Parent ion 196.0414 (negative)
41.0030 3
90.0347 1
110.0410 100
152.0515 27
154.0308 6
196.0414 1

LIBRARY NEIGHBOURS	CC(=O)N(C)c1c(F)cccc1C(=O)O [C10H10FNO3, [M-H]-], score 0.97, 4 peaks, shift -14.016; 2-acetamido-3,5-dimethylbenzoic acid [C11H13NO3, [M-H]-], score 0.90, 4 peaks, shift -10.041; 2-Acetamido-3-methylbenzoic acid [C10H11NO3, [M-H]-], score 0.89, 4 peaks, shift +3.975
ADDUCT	[M-H]-
FORMULA	C9H8FNO3
FRAGMENTS	154.0308 C7H5FNO2-, 152.0515 C8H7FNO-, 110.0410 C6H5FN-
NEUTRAL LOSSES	C2H2O (ketene) to 154.0308, CO2 (carbon dioxide) to 152.0515
NAME	2-Acetamido-4-fluorobenzoic acid
SMILES	CC(=O)Nc1cc(F)ccc1C(=O)O
INSTRUMENT	Orbitrap ID-X
COLLISION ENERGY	30% (normalized)
